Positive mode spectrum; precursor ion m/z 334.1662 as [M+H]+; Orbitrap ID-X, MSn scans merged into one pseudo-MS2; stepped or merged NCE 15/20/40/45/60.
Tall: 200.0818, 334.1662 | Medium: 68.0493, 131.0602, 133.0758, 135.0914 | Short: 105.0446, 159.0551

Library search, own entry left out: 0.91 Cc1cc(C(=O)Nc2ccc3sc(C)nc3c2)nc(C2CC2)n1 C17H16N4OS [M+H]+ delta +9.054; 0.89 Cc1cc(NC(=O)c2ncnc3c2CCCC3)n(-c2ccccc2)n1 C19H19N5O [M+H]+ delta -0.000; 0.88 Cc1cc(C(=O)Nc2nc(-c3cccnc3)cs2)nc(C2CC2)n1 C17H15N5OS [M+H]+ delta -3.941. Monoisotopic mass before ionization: 333.1590. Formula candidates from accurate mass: C19H19N5O (-0.1 ppm), C13H24ClF4N3 (-1.7 ppm), C10H25ClFN5O4 (+3.0 ppm); 18 CHNOPSFCl formulas within 5 ppm. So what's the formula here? C19H19N5O. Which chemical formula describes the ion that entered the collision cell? C19H20N5O+. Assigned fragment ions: 200.0818 C11H10N3O+; 135.0914 C8H11N2+; 131.0602 C8H7N2+. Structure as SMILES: O=C(Nc1cc(C)nn1-c1ccccc1)c1cc(C)nc(C2CC2)n1.
